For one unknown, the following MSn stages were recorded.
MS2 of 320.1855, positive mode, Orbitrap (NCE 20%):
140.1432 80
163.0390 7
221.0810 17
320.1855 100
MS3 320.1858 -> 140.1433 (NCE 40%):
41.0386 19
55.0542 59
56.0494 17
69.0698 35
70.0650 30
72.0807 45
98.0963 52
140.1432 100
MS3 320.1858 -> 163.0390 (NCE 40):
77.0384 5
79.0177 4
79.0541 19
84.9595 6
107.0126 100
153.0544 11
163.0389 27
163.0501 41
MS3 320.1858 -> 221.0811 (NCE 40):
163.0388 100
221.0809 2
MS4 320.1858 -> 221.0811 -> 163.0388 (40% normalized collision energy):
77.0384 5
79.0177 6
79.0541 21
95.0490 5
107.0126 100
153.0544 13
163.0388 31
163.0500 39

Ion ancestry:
C18H26NO4+ -(C9H8O4)-> C9H18N+
C18H26NO4+ -(C9H19NO)-> C9H7O3+
C18H26NO4+ -(C6H13N)-> C12H13O4+ -(C3H6O)-> C9H7O3+
ADDUCT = [M+H]+
FORMULA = C18H25NO4
SMILES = C1COc2ccc(C(=O)OC(C)CN3CCC(C)CC3)cc2O1
